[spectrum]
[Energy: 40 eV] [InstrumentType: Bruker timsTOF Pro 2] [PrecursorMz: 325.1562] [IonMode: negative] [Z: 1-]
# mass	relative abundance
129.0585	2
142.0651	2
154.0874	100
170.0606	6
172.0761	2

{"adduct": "[M-H]-", "formula": "C19H22N2O3", "smiles": "O=C(O)C1C2CCCC2CN1C(=O)CCc1ccc2[nH]ccc2c1"}
